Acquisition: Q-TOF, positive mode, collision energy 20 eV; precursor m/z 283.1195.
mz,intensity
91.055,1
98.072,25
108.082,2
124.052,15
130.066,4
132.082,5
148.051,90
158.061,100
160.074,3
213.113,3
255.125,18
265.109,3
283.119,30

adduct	[M+H]+
fragments	255.125 C14H15N4O+; 158.061 C10H8NO+; 132.082 C9H10N+; 130.066 C9H8N+; 124.052 C5H6N3O+; 98.072 C4H8N3+
neutral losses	CO (carbon monoxide) to 255.125
formula	C15H14N4O2
smiles	Cc1ccc(-c2cc(C(=O)Nc3cc(C)n[nH]3)on2)cc1
name	N-(3-methyl-1H-pyrazol-5-yl)-3-(4-methylphenyl)-1,2-oxazole-5-carboxamide
